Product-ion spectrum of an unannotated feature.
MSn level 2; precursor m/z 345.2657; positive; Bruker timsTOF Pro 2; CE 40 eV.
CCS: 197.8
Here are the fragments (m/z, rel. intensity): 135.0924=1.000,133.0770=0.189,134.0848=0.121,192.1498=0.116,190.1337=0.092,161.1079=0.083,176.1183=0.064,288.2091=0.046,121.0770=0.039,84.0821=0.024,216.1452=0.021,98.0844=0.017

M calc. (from [M+H]+): 345.2657 - 1.0073 = 344.2584 Da
Mass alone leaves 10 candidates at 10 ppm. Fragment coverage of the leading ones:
C20H32N4O +2.4 ppm, 90%
C10H30F2N10O +3.5 ppm, 9%
C13H29FN10 +6.8 ppm, 79%
Looks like C20H32N4O is the answer: fragments fit, +2.4 ppm, RDBE 7.
Top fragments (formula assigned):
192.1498 C11H18N3+, loss of C9H15NO
190.1337 C11H16N3+, loss of C9H17NO
176.1183 C10H14N3+, loss of C10H19NO
161.1079 C10H13N2+, loss of C10H20N2O
135.0924 C8H11N2+, loss of C12H22N2O
134.0848 C8H10N2+, loss of C12H23N2O
133.0770 C8H9N2+, loss of C12H24N2O
Substructure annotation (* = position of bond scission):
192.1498 *Cc1ccc(N2CCN(C)CC2)nc1
190.1337 *Cc1ccc(N2CCN(C)CC2)nc1
176.1183 *c1ccc(N2CCN(C)CC2)nc1
The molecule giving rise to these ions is CCOC1CC(NCc2ccc(N3CCN(C)CC3)nc2)C12CCC2 (C20H32N4O).
